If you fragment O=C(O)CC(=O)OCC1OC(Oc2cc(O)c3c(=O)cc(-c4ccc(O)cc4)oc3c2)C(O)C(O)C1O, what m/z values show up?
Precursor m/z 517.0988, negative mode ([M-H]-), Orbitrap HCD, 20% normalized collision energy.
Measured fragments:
269.0454, 100% C15H9O5-
311.0563, 7% C17H11O6-
